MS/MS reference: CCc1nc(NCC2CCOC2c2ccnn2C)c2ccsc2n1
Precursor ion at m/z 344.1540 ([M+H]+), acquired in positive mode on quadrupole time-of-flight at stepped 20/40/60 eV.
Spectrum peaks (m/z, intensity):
95.0608	3
110.0064	11
122.0839	2
123.0922	3
135.0016	5
137.0174	10
153.1029	36
163.0330	16
165.0479	2
165.1029	6
180.0593	2
192.0596	100
194.0564	6
344.1548	41
